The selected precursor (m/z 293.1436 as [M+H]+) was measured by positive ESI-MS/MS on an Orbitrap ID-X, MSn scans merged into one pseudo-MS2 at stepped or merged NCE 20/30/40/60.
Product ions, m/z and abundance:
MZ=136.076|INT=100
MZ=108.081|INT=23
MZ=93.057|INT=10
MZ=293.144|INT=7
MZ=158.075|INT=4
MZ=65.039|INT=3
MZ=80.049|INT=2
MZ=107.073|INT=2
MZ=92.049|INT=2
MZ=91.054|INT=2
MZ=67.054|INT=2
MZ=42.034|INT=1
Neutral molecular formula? C14H20N4OS. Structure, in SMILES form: Cc1cc(C)c(CNc2nc(C(C)(C)C)ns2)c(=O)[nH]1.
